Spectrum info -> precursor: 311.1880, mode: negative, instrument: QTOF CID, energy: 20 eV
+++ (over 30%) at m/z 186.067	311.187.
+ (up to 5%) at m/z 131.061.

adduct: [M-H]-
neutral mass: 312.1950
formula: C18H24N4O
precursor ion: C18H23N4O-
fragments: 186.067 C10H8N3O-, 131.061 C8H7N2-
smiles: O=C(NCCc1nc2ccccc2[nH]1)N(CC1CC1)CC1CC1
name: 1-[2-(1H-1,3-benzodiazol-2-yl)ethyl]-3,3-bis(cyclopropylmethyl)urea
